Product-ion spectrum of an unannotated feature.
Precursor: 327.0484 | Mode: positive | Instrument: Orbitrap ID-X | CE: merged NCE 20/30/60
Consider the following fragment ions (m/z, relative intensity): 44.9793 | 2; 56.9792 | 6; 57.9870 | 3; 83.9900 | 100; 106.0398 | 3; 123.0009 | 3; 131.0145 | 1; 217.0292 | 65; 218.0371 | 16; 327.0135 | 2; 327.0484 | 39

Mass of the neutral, [M+H]+ basis: 327.0484 - 1.0073 = 326.0411 Da
Entry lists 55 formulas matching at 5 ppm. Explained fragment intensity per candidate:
C9H13F2N4O3PS -0.9 ppm, 100%
C14H10N6S2 +0.9 ppm, 99%
C10H13ClF2N4O2S -1.4 ppm, 100%
C13H12ClFN4OS +2.1 ppm, 100%
C11H11FN6OS2 -2.6 ppm, 100%
Fragment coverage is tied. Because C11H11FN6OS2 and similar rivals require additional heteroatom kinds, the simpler C14H10N6S2 is chosen (+0.9 ppm; RDBE 13).
Major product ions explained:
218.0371 C8H6N6S+, loss of C6H5S
217.0292 C8H5N6S+, loss of C6H6S
Structural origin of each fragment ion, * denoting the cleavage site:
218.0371 *Cc1nnc2sc(-c3cnccn3)nn12
217.0292 *Cc1nnc2sc(-c3cnccn3)nn12
With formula C14H10N6S2, the structure that explains the spectrum is c1ccc(SCc2nnc3sc(-c4cnccn4)nn23)cc1.
